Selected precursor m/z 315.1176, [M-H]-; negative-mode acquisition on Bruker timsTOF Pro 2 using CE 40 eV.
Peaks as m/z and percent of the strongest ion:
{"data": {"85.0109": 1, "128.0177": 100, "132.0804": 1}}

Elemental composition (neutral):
C17H20N2O2S
Major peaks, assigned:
128.0177 C5H6NOS-
Write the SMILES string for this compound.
Cc1sc(=O)n(CCC(=O)Nc2ccc3c(c2)CCC3)c1C
